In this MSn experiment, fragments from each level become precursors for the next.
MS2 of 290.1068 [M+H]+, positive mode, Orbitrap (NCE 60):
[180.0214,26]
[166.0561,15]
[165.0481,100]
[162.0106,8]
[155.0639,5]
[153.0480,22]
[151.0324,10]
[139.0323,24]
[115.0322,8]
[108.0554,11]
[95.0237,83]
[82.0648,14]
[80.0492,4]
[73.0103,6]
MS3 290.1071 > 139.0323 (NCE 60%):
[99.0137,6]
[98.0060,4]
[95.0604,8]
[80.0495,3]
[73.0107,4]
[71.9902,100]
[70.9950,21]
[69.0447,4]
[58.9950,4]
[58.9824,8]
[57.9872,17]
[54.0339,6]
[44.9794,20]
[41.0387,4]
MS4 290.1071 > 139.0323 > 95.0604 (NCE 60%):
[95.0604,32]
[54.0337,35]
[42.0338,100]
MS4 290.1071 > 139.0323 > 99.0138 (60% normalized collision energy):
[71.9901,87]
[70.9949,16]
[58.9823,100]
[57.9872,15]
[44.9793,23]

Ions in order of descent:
C13H16N5OS+ -(C7H9N3O)-> C6H7N2S+ -(CS)-> C5H7N2+
C13H16N5OS+ -(C7H9N3O)-> C6H7N2S+ -(C2H2N)-> C4H5NS+
Q: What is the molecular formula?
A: C13H15N5OS
Q: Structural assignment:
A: Cc1cn2c(CN(C)C(=O)c3cn[nH]c3)c(C)nc2s1
